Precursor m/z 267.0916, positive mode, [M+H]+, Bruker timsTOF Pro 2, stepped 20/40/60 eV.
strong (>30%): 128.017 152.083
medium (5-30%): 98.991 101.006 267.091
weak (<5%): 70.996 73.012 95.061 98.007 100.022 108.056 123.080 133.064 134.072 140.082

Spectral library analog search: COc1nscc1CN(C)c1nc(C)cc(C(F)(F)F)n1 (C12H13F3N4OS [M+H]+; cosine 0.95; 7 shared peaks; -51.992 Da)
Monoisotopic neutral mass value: 266.0837
Formula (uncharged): C11H14N4O2S
What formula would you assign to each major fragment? 152.083 C7H10N3O+, 128.017 C5H6NOS+, 98.991 C4H3OS+, 98.007 C4H4NS+
Sum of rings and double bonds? 7
Structural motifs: alcohol; methoxy; pyrimidine
Structure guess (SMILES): COc1nscc1CN(C)c1nccc(CO)n1
Which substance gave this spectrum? (2-{[(3-methoxy-1,2-thiazol-4-yl)methyl](methyl)amino}pyrimidin-4-yl)methanol
